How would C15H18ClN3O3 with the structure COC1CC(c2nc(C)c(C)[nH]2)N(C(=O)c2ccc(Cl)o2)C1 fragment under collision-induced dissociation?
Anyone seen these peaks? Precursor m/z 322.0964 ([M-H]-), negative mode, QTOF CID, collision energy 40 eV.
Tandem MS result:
S, over 30%: 133.0765 [C8H9N2-],135.0927 [C8H11N2-],188.0828 [C10H10N3O-]. M, 5 to 30%: 145.0772 [C9H9N2-],162.1039 [C9H12N3-],131.0607 [C8H7N2-]. W, up to 5%: 196.0884 [C12H10N3-],160.0903,159.0317,226.0974,211.0741,160.0864 [C9H10N3-].
Ion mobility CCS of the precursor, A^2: 177.9
